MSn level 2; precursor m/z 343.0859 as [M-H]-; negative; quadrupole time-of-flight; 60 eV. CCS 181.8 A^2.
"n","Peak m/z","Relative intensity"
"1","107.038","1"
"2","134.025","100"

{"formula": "C18H17ClN2O3", "smiles": "O=C1CCC(C(=O)Nc2ccccc2OCc2cccc(Cl)c2)N1"}
